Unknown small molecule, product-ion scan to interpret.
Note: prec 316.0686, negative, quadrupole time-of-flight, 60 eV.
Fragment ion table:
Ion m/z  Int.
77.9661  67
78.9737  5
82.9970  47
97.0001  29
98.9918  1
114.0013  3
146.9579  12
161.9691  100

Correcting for [M-H]-, the parent compound comes out at 316.0686 + 1.0073 = 317.0759 Da.
Only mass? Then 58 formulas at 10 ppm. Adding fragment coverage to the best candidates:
C13H19NO4S2 +1.0 ppm, 100%
C10H20FNO5S2 -2.6 ppm, 100%
C8H20ClN5O2S2 +3.7 ppm, 100%
C10H17F2NO6S +4.5 ppm, 100%
Fragment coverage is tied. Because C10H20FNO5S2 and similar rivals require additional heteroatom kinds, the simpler C13H19NO4S2 is chosen (+1.0 ppm; RDBE 5).
Annotated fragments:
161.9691 C4H4NO2S2-, loss of C9H14O2
146.9579 C4H3O2S2-, loss of C9H15NO2
82.9970 C4H3S-, loss of C9H15NO4S
78.9737 HNO2S-, loss of C13H17O2S
77.9661 NO2S-, loss of C13H18O2S
Each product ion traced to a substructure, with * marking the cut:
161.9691 *NS(=O)(=O)c1ccsc1
146.9579 *S(=O)(=O)c1ccsc1
82.9970 *c1ccsc1
78.9737 *NS(*)(=O)=O
This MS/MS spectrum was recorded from O=C(O)C1CCCCCCC1NS(=O)(=O)c1ccsc1, which has the formula C13H19NO4S2.
